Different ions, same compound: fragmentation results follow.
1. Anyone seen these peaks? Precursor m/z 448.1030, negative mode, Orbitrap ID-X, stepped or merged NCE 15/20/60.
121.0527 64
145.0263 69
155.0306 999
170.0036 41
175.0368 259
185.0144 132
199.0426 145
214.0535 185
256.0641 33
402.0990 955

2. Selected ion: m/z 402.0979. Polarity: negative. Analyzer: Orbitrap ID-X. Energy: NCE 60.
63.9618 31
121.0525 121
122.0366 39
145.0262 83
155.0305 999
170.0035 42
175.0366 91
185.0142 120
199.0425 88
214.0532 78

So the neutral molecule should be 403.1048 from 448.1030 as [M+HCOO]-; 403.1052 from 402.0979 as [M-H]-.
Which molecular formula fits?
C18H20F3NO4S
Major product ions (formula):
from the [M-H]- precursor, 214.0532 C9H12NO3S-, 199.0425 C9H11O3S-, 185.0142 C7H7NO3S-, 145.0262 C7H4F3-, 63.9618 O2S-
What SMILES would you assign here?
CCOc1ccc(S(=O)(=O)NCC(O)c2ccc(C(F)(F)F)cc2)cc1C
